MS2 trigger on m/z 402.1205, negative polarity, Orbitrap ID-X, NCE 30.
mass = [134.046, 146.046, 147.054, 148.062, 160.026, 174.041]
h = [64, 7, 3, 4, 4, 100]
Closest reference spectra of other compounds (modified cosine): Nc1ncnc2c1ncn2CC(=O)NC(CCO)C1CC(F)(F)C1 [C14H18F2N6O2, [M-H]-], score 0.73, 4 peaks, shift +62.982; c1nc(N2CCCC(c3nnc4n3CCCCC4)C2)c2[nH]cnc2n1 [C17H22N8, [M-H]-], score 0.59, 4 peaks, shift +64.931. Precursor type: [M-H]-. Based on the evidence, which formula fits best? C21H17N5O4. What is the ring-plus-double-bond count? 16. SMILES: O=C(O)Cn1cnc2c(NC(=O)OC(c3ccccc3)c3ccccc3)ncnc21.
